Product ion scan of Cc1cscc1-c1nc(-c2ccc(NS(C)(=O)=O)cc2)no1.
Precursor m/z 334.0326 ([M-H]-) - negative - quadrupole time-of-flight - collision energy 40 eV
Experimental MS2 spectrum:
S >30%: m/z 130.041 [C7H4N3-], 131.049, 209.027
M 5-30%: m/z 78.987 [CH3O2S-], 194.003 [C7H4N3O2S-]
W <5%: m/z 158.035 [C8H4N3O-]
Ion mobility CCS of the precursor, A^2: 184.0
